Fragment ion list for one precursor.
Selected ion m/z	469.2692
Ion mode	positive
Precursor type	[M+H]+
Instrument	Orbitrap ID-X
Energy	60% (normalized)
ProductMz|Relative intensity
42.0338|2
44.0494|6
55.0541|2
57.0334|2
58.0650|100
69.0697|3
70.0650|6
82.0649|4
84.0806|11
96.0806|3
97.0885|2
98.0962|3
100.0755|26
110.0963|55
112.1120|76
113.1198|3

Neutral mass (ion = [M+H]+): 469.2692 - 1.0073 = 468.2619 Da.
5 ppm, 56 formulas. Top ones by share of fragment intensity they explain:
C17H34F2N8O5 -0.2 ppm, 100%
C19H40N4O7S +0.3 ppm, 100%
C22H37ClN6O3 +0.8 ppm, 100%
C27H36N2O5 -1.1 ppm, 100%
C21H37N6O4P +1.1 ppm, 100%
Parsimony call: C27H36N2O5 (-1.1 ppm, RDBE 11) beats C17H34F2N8O5, which covers the fragments equally but needs more heteroatom kinds.
Formulas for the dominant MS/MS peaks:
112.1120 C7H14N+, loss of C20H23NO5
110.0963 C7H12N+, loss of C20H25NO5
100.0755 C5H10NO+, loss of C22H27NO4
84.0806 C5H10N+, loss of C22H27NO5; tetrahydropyridinium (piperidine type)
70.0650 C4H8N+, loss of C23H29NO5
58.0650 C3H8N+, loss of C24H29NO5
44.0494 C2H6N+, loss of C25H31NO5
Substructures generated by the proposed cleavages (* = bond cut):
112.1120 *CC1CCCN(C)C1
110.0963 *CC1CCCN(C)C1
Answer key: I-CBP112 (C27H36N2O5); SMILES CCC(=O)N1CCOc2c(cc(-c3ccc(OC)c(OC)c3)cc2OCC2CCCN(C)C2)C1
Class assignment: Benzoxazepines
